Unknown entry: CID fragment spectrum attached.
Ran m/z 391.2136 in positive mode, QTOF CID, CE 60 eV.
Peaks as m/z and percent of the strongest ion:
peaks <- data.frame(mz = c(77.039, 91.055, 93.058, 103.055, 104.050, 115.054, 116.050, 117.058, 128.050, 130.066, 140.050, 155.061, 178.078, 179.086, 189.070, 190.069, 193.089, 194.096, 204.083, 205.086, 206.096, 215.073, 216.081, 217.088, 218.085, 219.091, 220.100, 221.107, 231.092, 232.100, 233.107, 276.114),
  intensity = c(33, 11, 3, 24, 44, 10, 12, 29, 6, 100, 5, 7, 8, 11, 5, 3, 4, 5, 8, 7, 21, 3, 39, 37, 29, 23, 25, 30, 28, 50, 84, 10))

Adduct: [M+H]+
Formula: C23H26N4O2
Smiles: c1ccccc1-n1cc(CNC(=O)NC2CCC(O)CC2)c(-c2ccccc2)n1
Name: 3-[(1,3-diphenyl-1H-pyrazol-4-yl)methyl]-1-(4-hydroxycyclohexyl)urea
